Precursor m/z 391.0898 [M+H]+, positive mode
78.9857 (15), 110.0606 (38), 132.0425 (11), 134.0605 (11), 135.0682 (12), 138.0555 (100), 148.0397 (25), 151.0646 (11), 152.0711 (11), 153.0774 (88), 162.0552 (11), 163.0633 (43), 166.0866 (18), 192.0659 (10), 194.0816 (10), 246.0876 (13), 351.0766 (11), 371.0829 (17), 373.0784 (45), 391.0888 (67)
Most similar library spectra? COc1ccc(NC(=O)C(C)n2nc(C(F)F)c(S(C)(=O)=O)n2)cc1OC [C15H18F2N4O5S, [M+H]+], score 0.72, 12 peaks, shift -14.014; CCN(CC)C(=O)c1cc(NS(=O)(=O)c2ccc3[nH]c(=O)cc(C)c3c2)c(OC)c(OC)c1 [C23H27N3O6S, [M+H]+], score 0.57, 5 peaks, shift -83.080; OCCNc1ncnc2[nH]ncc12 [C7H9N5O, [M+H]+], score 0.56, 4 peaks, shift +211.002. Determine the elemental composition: C14H16F2N4O5S. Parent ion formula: C14H17F2N4O5S+. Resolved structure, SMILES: COc1ccc(NC(=O)Cn2nc(C(F)F)c(S(C)(=O)=O)n2)cc1OC. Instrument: Bruker timsTOF Pro 2. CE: stepped 20/40/60 eV.
